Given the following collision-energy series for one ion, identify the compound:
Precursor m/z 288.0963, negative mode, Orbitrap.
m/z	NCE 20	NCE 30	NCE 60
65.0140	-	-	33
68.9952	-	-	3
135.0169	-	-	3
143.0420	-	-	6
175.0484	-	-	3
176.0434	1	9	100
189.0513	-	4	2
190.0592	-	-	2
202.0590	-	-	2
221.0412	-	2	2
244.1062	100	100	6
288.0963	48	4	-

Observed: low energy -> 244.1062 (C11H13F3N3-) base peak; high energy -> 176.0434 (C6H5F3N3-) base peak.
Q: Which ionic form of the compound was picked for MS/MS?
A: [M-H]-
Q: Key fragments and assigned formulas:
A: 244.1062 C11H13F3N3-; 176.0434 C6H5F3N3-
Q: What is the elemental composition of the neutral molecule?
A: C12H14F3N3O2
Q: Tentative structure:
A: Cc1nc(N2CCCC(C(=O)O)C2)cc(C(F)(F)F)n1
